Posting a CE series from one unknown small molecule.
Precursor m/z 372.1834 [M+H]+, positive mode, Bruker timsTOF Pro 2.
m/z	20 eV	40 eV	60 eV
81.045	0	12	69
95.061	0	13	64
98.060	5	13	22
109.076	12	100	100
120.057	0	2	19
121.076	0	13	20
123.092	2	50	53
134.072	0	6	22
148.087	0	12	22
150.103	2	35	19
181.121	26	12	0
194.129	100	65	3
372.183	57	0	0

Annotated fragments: 150.103 C8H12N3+; 148.087 C8H10N3+; 123.092 C7H11N2+; 121.076 C7H9N2+; 109.076 C6H9N2+; 98.060 C5H8NO+; 95.061 C5H7N2+; 81.045 C4H5N2+. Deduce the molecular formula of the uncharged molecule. C19H22FN5O2. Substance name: 2-(1-ethyl-1H-pyrazol-4-yl)-4-{[3-(4-fluoro-3-methylphenyl)-1,2,4-oxadiazol-5-yl]methyl}morpholine. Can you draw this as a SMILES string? CCn1cc(C2CN(Cc3nc(-c4ccc(F)c(C)c4)no3)CCO2)cn1.
